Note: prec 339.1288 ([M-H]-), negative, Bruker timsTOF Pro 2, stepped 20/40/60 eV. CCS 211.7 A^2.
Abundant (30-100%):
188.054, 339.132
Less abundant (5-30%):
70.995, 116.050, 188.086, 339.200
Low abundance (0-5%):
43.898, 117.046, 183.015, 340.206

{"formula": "C18H20N4OS", "smiles": "Cc1nc(Cc2ccccc2)sc1C(=O)NCCc1ccnn1C"}
